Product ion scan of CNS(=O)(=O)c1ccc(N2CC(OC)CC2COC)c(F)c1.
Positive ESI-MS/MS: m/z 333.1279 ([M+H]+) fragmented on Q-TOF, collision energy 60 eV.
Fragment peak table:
strong (>30%): 175.080 174.072 [C11H9FN+] 109.045 [C7H6F+] 136.056 [C8H7FN+] 148.056 [C9H7FN+] 135.048 121.033
medium (5-30%): 215.029 [C8H8FN2O2S+] 123.048 134.042 93.014 [C6H2F+] 116.050 173.064 154.065 162.073 [C10H9FN+] 107.030 [C7H4F+] 133.046 147.060 160.056 [C10H7FN+] 161.063
CCS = 174.8
